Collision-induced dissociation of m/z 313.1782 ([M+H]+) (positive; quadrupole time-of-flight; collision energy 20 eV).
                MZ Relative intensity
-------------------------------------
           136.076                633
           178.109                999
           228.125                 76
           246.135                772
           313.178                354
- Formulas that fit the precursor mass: C18H23F3O (+2.6 ppm), C16H20N6O (+3.4 ppm), C15H24N2O5 (+7.7 ppm); 30 CHNOPSFCl formulas within 10 ppm
- Formula: C16H20N6O
- Connectivity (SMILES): Cn1cc(-c2nn(C)cc2NC(=O)CCCn2cccc2)cn1
